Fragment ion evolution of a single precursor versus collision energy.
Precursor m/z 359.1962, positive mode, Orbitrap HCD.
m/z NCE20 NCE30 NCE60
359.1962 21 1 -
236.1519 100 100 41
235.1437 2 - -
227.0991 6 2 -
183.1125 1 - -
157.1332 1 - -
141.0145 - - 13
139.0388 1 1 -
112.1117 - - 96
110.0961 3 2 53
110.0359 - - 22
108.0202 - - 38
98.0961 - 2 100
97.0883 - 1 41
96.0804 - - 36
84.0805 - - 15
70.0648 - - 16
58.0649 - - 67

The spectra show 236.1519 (C13H20N2O2+) as the strongest signal at low energy, with 98.0961 (C6H12N+) taking its place at high energy.
Question: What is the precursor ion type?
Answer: [M+H]+
Question: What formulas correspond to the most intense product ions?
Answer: 236.1519 C13H20N2O2+; 112.1117 C7H14N+; 110.0961 C7H12N+; 110.0359 C6H6O2+; 108.0202 C6H4O2+; 98.0961 C6H12N+; 97.0883 C6H11N+; 96.0804 C6H10N+
Question: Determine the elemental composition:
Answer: C20H26N2O4
Question: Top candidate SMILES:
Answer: COc1ccccc1OCc1ccc(C(=O)NCC2CCCN(C)C2)o1
